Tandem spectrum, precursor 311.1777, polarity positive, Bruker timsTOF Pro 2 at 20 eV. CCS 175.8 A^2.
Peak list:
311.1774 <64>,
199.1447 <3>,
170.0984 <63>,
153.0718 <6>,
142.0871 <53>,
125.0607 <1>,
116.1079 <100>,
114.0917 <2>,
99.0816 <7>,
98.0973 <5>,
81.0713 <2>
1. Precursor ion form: [M+H]+
2. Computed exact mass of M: 310.1693
3. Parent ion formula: C16H24FN2O3+
4. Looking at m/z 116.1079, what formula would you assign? C6H14NO+
5. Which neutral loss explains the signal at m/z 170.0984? C7H11NO2
6. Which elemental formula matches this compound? C16H23FN2O3
7. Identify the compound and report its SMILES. CC(COc1ccc(F)cc1)NC(=O)N1CCC(C)C1CO
